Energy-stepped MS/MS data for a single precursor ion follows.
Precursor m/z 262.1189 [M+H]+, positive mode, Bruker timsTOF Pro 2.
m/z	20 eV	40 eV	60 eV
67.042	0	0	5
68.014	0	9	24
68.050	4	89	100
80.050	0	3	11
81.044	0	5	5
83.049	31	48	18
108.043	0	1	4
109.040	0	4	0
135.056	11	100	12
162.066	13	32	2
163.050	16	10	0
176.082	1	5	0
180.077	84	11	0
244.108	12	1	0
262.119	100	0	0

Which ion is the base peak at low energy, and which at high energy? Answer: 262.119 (C13H16N3O3+) and 68.050 (C4H6N+), respectively.
fragments	244.108 C13H14N3O2+, 180.077 C8H10N3O2+, 163.050 C8H7N2O2+, 162.066 C8H8N3O+, 135.056 C7H7N2O+, 83.049 C5H7O+, 80.050 C5H6N+, 68.050 C4H6N+
formula	C13H15N3O3
name	2-cyclopropyl-N-(4-methylideneoxolan-3-yl)-6-oxo-1,6-dihydropyrimidine-4-carboxamide
smiles	C=C1COCC1NC(=O)c1cc(=O)[nH]c(C2CC2)n1
